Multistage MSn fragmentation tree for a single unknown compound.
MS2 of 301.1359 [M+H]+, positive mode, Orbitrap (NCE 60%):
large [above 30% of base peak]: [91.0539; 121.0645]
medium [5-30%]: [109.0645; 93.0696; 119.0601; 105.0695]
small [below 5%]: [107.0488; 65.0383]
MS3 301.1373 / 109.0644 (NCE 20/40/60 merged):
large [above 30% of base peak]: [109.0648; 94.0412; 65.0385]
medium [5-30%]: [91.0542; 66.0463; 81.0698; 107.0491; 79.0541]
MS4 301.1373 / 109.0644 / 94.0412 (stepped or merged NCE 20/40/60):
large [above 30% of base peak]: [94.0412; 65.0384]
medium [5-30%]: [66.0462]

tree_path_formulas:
C17H21N2OS+, minus C10H12N2S gives C7H9O+, minus CH3 gives C6H6O+
1. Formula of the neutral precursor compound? C17H20N2OS
2. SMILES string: COc1ccccc1CNC(=S)NCCc1ccccc1
